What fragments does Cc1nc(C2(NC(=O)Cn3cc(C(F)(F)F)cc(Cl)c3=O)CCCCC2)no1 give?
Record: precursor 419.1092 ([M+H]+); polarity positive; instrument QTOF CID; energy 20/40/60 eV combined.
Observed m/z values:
81.0705: 323 | 98.0970: 364 | 123.0924: 952 | 165.1030: 581 | 179.9831: 265 | 181.9987: 345 | 182.1296: 862 | 209.9934: 893 | 237.9884: 1000 | 419.1107: 316
CCS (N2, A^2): 188.8
